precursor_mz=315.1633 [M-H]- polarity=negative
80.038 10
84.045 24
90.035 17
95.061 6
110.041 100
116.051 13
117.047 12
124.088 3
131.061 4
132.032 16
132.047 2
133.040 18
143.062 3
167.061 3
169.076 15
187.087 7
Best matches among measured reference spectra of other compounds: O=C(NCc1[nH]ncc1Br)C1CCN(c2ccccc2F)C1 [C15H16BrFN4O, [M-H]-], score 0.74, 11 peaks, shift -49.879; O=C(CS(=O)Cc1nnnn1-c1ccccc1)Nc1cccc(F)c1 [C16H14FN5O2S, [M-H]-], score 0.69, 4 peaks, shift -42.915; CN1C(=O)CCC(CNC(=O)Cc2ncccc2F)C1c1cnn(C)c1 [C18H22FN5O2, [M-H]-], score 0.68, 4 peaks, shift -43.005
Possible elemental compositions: C19H25ClN2 (-0.2 ppm), C17H21FN4O (+2.0 ppm), C20H20N4 (+5.6 ppm), C12H24N6O2S (+7.7 ppm); 25 CHNOPSFCl formulas within 10 ppm
State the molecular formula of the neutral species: C17H21FN4O
Which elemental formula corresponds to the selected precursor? C17H20FN4O-
Connectivity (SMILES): CCc1cc(CNC(=O)C2CCN(c3ccccc3F)C2)[nH]n1
Instrument: Bruker timsTOF Pro 2
Energy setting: 60 eV
Collision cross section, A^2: 193.1
